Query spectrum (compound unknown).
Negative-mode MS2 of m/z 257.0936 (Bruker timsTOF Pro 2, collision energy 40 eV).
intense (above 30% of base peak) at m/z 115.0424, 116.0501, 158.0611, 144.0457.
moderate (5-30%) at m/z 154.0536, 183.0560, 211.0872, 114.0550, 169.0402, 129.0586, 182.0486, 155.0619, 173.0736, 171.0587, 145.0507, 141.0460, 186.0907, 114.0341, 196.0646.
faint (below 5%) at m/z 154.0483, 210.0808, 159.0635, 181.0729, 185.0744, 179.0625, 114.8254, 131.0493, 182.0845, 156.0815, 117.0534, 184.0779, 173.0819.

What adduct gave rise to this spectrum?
[M-H]-
Elemental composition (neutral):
C14H14N2O3
Compound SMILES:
O=C(O)CN(C(=O)c1ccc2[nH]ccc2c1)C1CC1
